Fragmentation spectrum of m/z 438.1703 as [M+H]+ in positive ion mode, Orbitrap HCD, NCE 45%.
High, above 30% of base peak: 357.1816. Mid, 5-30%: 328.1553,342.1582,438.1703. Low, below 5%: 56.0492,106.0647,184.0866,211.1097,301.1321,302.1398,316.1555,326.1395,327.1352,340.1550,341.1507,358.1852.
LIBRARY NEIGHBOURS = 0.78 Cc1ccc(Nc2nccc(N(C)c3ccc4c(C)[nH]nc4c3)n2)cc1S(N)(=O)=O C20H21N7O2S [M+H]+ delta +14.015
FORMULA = C21H23N7O2S
NAME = Pazopanib
SMILES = Cc1ccc(Nc2nccc(N(C)c3ccc4c(C)n(C)nc4c3)n2)cc1S(N)(=O)=O
